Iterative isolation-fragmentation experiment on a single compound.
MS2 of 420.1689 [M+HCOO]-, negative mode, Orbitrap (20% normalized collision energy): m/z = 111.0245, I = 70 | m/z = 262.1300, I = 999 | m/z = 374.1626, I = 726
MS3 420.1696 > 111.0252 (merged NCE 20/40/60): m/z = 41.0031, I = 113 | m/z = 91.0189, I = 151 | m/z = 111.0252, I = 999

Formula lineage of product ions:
C19H23FN5O5- -(C13H19N5O4)-> C6H4FO-
Formula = C18H22FN5O3
Smiles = CC(C)(C)n1ncc2c(=O)[nH]c(NCC(O)COc3ccc(F)cc3)nc21
